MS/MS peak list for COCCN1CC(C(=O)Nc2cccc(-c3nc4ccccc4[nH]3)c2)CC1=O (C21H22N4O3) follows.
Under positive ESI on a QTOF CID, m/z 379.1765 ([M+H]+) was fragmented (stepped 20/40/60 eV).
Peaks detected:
<pre>
1) 110.061 [5] C6H8NO+
2) 193.077 [4] C13H9N2+
3) 209.095 [3]
4) 210.104 [16] C13H12N3+
5) 211.096 [3]
6) 222.104 [9] C14H12N3+
7) 236.083 [8] C14H10N3O+
8) 264.114 [34] C16H14N3O+
9) 290.099 [5]
10) 292.109 [21] C17H14N3O2+
11) 304.109 [10] C18H14N3O2+
12) 347.152 [8] C20H19N4O2+
13) 379.179 [100] C21H23N4O3+
</pre>
